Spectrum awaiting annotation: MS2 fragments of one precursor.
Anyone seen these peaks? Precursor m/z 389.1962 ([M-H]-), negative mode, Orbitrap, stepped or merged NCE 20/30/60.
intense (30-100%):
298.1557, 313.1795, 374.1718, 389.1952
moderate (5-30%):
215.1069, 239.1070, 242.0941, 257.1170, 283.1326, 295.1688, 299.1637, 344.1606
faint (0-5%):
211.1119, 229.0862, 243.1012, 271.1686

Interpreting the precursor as [M-H]- gives M = 389.1962 + 1.0073, i.e. 390.2035 Da.
Filtering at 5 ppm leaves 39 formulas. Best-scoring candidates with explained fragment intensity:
C12H28F2N6O6 -0.9 ppm, 100%
C22H30O6 -2.0 ppm, 100%
C13H32FN4O6P -2.2 ppm, 97%
Fragment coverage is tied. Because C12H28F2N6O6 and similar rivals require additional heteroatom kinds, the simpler C22H30O6 is chosen (-2.0 ppm; RDBE 8).
Product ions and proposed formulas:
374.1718 C21H26O6-, loss of a methyl radical (CH3)
313.1795 C20H25O3-, loss of C2H4O3
298.1557 C19H22O3-, loss of C3H7O3
283.1326 C18H19O3-, loss of C4H10O3
215.1069 C14H15O2-, loss of C8H14O4
Final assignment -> 11,12-Dihydroxy-7,14-dimethoxy-8,11,13-abietatrien-20,6-olide, C22H30O6, COc1c(C(C)C)c(O)c(O)c2c1C(OC)C1OC(=O)C23CCCC(C)(C)C13
A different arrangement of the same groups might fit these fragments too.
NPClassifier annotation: Terpenoids > Diterpenoids
